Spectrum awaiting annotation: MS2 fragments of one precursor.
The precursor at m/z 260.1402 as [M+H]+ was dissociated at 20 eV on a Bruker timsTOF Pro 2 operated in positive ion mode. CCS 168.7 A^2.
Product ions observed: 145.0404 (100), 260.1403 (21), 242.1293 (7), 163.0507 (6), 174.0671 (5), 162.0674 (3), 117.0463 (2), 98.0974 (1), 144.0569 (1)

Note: [M+H]+ assumed; M = 260.1402 - 1.0073 = 259.1329 Da.
13 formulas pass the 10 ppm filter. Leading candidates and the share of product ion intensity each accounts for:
C14H17N3O2 +3.3 ppm, 99%
C9H18ClN7 +6.6 ppm, 94%
C7H14FN9O +9.2 ppm, 95%
Best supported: C14H17N3O2, mass error +3.3 ppm, RDBE 8.
Fragment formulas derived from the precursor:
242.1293 C14H16N3O+, loss of water (H2O)
174.0671 C9H8N3O+, loss of C5H10O
162.0674 C8H8N3O+, loss of C6H10O
145.0404 C8H5N2O+, loss of C6H13NO
Fragment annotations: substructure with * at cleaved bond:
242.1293 *C(CNC(=O)c1cc2cccnc2[nH]1)C1CCC1
174.0671 *CNC(=O)c1cc2cccnc2[nH]1
162.0674 *NC(=O)c1cc2cccnc2[nH]1
145.0404 *C(=O)c1cc2cccnc2[nH]1
The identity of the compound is O=C(NCC(O)C1CCC1)c1cc2cccnc2[nH]1, formula C14H17N3O2.
